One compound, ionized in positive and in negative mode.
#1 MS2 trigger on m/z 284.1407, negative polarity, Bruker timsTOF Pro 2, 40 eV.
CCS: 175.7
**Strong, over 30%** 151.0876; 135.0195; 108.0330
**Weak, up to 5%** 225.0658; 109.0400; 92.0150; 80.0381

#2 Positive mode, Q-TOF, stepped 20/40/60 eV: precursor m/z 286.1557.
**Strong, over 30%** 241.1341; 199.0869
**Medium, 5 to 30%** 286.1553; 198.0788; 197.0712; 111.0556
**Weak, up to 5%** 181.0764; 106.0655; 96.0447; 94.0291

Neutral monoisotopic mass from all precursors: 285.1480 from 284.1407 as [M-H]-, 285.1484 from 286.1557 as [M+H]+.
formula	C16H19N3O2
fragments	from the [M+H]+ precursor, 241.1341 C15H17N2O+, 199.0869 C12H11N2O+, 198.0788 C12H10N2O+, 197.0712 C12H9N2O+, 111.0556 C5H7N2O+
smiles	CCCOc1cncc(NC(=O)C(N)c2ccccc2)c1
